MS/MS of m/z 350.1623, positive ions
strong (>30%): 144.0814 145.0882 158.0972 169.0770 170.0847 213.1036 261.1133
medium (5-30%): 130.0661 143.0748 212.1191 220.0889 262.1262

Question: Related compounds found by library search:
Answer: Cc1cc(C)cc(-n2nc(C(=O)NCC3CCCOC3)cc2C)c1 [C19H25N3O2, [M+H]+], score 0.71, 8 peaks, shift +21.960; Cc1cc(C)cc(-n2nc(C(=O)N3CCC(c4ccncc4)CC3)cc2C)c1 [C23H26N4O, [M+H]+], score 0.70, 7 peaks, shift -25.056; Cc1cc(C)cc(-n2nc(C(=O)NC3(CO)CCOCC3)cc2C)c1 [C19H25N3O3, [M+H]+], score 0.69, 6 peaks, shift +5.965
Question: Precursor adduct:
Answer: [M+H]+
Question: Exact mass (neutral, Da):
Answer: 349.1539
Question: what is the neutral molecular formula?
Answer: C19H19N5O2
Question: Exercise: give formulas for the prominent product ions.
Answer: 261.1133 C16H13N4+; 213.1036 C13H13N2O+; 212.1191 C13H14N3+; 170.0847 C11H10N2+; 169.0770 C11H9N2+
Question: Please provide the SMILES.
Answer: Cc1cc(C)cc(-n2nc(C(=O)Nc3ccc(C(N)=O)nc3)cc2C)c1
Question: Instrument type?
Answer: Bruker timsTOF Pro 2
Question: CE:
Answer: 60 eV
Question: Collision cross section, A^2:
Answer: 198.4
